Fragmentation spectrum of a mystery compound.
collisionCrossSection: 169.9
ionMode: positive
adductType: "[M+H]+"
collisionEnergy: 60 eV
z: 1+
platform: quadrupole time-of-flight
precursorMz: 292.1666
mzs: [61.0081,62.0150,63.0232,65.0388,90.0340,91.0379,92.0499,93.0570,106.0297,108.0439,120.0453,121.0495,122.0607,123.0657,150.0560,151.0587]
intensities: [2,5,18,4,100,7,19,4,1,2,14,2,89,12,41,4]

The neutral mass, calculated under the [M+H]+ assumption, is 292.1666 - 1.0073 = 291.1593 Da.
The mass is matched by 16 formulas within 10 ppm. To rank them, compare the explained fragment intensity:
C15H21N3O3 +3.5 ppm, 99%
C13H18FN7 -5.0 ppm, 84%
C10H19F2N7O -8.9 ppm, 62%
C8H21N9OS +1.2 ppm, 60%
In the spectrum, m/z 150.0560 is attributed to C8H8NO2+ from C15H21N3O3, which C13H18FN7 cannot reproduce.
Fragment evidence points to C15H21N3O3; deviation +3.5 ppm, 7 rings plus double bonds.
Consistent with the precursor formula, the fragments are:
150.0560 C8H8NO2+, loss of C7H14N2O
122.0607 C7H8NO+, loss of C8H14N2O2
92.0499 C6H6N+, loss of C9H16N2O3
90.0340 C6H4N+, loss of C9H18N2O3
63.0232 C5H3+, loss of C10H19N3O3
Explained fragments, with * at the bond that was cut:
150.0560 *C(=O)c1cncc(COC)c1
122.0607 *c1cncc(COC)c1
92.0499 *Cc1cncc(*)c1
90.0340 *Cc1cncc(*)c1
Hence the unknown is CCC1C(=O)NCCCN1C(=O)c1cncc(COC)c1, corresponding to C15H21N3O3.
